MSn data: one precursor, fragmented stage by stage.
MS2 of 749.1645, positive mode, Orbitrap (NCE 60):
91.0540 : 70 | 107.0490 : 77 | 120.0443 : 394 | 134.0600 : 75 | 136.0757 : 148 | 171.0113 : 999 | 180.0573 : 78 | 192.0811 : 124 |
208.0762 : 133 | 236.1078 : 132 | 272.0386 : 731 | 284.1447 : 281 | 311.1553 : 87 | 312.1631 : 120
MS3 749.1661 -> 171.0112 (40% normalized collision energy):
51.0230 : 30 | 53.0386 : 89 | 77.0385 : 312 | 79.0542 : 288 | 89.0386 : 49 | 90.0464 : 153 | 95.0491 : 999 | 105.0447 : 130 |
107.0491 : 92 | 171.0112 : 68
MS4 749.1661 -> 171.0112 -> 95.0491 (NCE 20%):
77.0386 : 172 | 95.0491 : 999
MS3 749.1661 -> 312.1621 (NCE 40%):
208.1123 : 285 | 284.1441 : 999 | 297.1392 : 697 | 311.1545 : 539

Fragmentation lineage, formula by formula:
C37H37N2O9S3+ -(C30H30N2O6S2)-> C7H7O3S+
Q: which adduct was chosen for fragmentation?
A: [M+H]+
Q: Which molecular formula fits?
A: C37H36N2O9S3
Q: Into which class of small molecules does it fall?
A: Benzene and substituted derivatives / Phenylmethylamines
Q: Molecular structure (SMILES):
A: CCN(Cc1cccc(S(=O)(=O)[O-])c1)c1ccc(C(=C2C=CC(=[N+](CC)Cc3cccc(S(=O)(=O)O)c3)C=C2)c2ccccc2S(=O)(=O)O)cc1
Q: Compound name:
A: Brillant blue
